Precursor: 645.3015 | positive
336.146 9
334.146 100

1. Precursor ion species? [2M+Na]+
2. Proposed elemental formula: C16H25NO3S
3. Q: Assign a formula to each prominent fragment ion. 334.146 C16H25NNaO3S+
4. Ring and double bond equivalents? 5
5. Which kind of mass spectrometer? Bruker timsTOF Pro 2
6. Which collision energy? 40 eV
7. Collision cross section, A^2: 250.5
